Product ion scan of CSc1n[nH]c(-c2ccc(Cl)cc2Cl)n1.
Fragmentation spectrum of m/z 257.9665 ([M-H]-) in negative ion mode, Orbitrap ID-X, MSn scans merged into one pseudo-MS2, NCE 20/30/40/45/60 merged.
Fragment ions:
mz = 41.014; 57.975; 88.019; 116.014; 151.991; 214.936; 242.942; 257.966
rel. int. = 4; 2; 2; 7; 26; 8; 29; 100
annotation = -; -; -; -; -; -; C8H3Cl2N3S-; C9H6Cl2N3S-
